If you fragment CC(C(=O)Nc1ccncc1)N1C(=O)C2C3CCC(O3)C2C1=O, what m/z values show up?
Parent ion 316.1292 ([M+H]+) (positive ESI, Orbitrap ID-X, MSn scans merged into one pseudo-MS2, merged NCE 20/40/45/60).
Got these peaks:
# TALL
95.0603; 316.1292
# MEDIUM
70.0286; 78.0338; 79.0540; 96.0443; 194.0812
# SHORT
42.0338; 51.0229; 54.0338; 67.0541; 68.0494; 97.0646; 107.0490; 123.0439; 176.0707
